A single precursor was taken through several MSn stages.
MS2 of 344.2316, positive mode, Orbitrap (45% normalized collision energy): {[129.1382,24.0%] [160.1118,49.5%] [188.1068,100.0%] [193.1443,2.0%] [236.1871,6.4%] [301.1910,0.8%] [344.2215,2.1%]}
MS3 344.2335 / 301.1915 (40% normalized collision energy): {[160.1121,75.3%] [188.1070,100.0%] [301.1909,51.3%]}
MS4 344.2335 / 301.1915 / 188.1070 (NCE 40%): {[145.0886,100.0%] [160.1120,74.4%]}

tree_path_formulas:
C20H30N3O2+, minus C2H5N gives C18H25N2O2+, minus C6H11NO gives C12H14NO+
Ion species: [M+H]+
State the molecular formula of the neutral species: C20H29N3O2
Annotation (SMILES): CCCN1CCN(C(=O)CN2C(=O)C(C)(C)c3cc(C)ccc32)CC1
Can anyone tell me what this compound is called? 3,3,5-TRIMETHYL-1-[2-OXO-2-(4-PROPYLPIPERAZIN-1-YL)ETHYL]-2,3-DIHYDRO-1H-INDOL-2-ONE
